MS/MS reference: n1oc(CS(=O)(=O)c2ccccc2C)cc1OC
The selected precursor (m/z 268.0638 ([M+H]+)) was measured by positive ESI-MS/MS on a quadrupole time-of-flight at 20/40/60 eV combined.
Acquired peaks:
68.9977 = 3% <C3HO2+> / 84.0451 = 3% <C4H6NO+> / 98.0245 = 22% <C4H4NO2+> / 111.0265 = 3% <C6H7S+> / 112.0401 = 13% <C5H6NO2+> / 113.0478 = 100% <C5H7NO2+> / 128.0349 = 11% / 139.0220 = 5% <C7H7OS+> / 268.0645 = 43% <C12H14NO4S+>
CCS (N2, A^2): 158.5
